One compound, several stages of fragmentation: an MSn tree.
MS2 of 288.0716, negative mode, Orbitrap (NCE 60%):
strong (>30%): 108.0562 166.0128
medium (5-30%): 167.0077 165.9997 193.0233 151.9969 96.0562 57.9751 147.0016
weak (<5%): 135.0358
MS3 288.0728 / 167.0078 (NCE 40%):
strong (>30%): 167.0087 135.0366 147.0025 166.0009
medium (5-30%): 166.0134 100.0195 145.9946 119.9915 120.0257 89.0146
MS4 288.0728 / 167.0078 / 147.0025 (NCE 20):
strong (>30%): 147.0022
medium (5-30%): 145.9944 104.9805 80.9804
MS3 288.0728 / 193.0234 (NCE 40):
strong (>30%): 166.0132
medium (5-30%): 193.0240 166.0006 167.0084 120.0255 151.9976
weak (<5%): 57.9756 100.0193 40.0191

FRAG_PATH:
C13H11FN5S-, minus C6H7N3 gives C7H4FN2S-, minus FH gives C7H3N2S-
C13H11FN5S-, minus C4H5N3 gives C9H6FN2S-
1. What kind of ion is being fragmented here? [M-H]-
2. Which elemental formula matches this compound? C13H12FN5S
3. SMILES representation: Cc1nc(C2CN(c3nc4cccc(F)c4s3)C2)n[nH]1
